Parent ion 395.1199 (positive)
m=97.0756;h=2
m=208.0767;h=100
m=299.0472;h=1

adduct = [M+H]+
neutral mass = 394.1140
formula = C19H17F3N2O4
precursor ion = C19H18F3N2O4+
fragments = 208.0767 C11H11FNO2+
groups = amide; methoxy; carbamate; benzene ring; aryl fluoride
smiles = COC(=O)N1CCc2ccc(F)cc2C1C(=O)Nc1cccc(OC(F)F)c1
instrument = Orbitrap ID-X
collision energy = NCE 20
